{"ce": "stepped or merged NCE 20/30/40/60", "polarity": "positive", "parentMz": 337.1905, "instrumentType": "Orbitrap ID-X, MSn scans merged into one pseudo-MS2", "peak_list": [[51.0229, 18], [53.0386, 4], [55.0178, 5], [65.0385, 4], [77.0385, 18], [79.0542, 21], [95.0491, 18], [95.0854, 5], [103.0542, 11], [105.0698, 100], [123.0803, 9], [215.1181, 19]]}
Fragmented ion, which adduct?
[M+H-H2O]+
Candidate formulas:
C21H26N2O3 (-1.6 ppm), C16H26F4N2O2 (+2.1 ppm), C14H32ClN4O2P (-3.8 ppm); 21 CHNOPSFCl formulas within 5 ppm
Which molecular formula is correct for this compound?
C21H26N2O3
Parent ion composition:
C21H25N2O2+
From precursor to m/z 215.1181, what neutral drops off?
C8H10O
functional_groups:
amide, alcohol, benzene ring, pyridine
Structure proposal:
Cc1ccc(Cn2cccc(NC(=O)CC3(O)CCCCC3)c2=O)cc1
